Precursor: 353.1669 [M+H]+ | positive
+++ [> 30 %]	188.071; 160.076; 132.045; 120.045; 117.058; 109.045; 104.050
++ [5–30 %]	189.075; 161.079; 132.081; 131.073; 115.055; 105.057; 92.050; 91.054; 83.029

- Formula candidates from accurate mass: C15H26ClF5O (+1.1 ppm), C21H21FN2O2 (+2.6 ppm), C16H22ClFN6 (+5.0 ppm), C17H27ClF2O3 (-5.8 ppm), C11H25FN8S2 (-8.9 ppm); 56 CHNOPSFCl formulas within 10 ppm
- Proposed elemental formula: C21H21FN2O2
- For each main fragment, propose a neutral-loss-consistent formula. 188.071 C11H10NO2+; 132.045 C8H6NO+; 120.045 C7H6NO+; 117.058 C8H7N+; 109.045 C7H6F+
- Which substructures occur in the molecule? amide, lactam, benzene ring, aryl fluoride
- Tentative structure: O=C1CCCN1c1ccc(C(=O)N(Cc2ccccc2F)C2CC2)cc1
- MS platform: Bruker timsTOF Pro 2
- Energy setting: 60 eV
- Collision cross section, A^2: 186.0
